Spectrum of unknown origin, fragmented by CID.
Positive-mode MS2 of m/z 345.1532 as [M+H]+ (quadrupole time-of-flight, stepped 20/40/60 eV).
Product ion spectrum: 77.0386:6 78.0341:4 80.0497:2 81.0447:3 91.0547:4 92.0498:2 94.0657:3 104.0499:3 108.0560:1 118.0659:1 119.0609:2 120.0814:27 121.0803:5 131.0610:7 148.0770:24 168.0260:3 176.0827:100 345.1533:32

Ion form [M+H]+; neutral M computed as 345.1532 - 1.0073 = 344.1459.
Neutral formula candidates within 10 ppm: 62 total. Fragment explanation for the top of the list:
C13H16N10O2 +0.4 ppm, 97%
C13H24N6OS2 +1.8 ppm, 100%
C18H18F2N4O +3.1 ppm, 97%
C12H20N6O6 +4.3 ppm, 97%
C15H25ClN4OS +6.3 ppm, 100%
Both C18H18F2N4O and C13H24N6OS2 annotate the same product ions, yet the formula is C18H18F2N4O (+3.1 ppm, RDBE 11).
Top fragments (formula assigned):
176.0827 C9H10N3O+, loss of C9H9F2N
91.0547 C7H7+, loss of C11H12F2N4O; benzyl/tropylium
77.0386 C6H5+, loss of C12H14F2N4O; phenyl
Product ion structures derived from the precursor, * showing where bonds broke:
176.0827 *C(=O)c1ccc(N2CCCC2)nn1
Final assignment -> 6,7-difluoro-1-[6-(pyrrolidin-1-yl)pyridazine-3-carbonyl]-1,2,3,4-tetrahydroquinoline, C18H18F2N4O, c1(C(=O)N2CCCc3cc(F)c(F)cc32)ccc(N2CCCC2)nn1
